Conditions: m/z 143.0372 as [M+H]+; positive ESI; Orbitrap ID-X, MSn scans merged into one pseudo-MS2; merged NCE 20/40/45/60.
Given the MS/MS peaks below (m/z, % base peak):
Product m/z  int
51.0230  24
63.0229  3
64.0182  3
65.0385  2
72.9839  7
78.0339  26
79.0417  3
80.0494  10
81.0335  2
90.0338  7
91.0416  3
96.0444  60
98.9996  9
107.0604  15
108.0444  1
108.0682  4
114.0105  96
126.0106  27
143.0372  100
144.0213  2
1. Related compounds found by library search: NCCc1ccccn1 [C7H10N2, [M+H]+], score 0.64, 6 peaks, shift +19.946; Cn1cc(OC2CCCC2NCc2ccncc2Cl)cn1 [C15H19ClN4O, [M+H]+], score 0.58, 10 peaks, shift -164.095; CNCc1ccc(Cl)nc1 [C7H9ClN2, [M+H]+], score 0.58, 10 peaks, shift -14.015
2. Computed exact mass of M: 142.0298
3. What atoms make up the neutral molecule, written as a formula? C6H7ClN2
4. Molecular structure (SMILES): NCc1ccnc(Cl)c1
